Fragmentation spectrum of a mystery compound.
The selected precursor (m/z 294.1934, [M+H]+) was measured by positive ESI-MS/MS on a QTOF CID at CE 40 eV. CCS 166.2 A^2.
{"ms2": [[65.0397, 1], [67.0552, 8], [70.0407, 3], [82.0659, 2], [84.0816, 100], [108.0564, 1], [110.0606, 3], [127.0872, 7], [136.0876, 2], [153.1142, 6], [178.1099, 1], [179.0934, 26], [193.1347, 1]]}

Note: [M+H]+ assumed; M = 294.1934 - 1.0073 = 293.1861 Da.
Within 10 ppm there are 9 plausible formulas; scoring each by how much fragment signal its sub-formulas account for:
C11H24FN5O3 -0.7 ppm, 98%
C12H28N3O3P -2.4 ppm, 95%
C14H23N5O2 +3.2 ppm, 100%
Taking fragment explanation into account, C14H23N5O2 ranks highest (+3.2 ppm; RDBE 6).
Observed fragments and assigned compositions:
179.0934 C8H11N4O+, loss of C6H13NO
153.1142 C7H13N4+, loss of C7H11NO2
127.0872 C6H11N2O+, loss of C8H13N3O
110.0606 C6H8NO+, loss of C8H16N4O
84.0816 C5H10N+, loss of C9H14N4O2; tetrahydropyridinium (piperidine type)
67.0552 C5H7+, loss of C9H17N5O2
Taken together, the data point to COCC(NC(=O)N1CCCC(n2cncn2)C1)C1CC1 (C14H23N5O2).
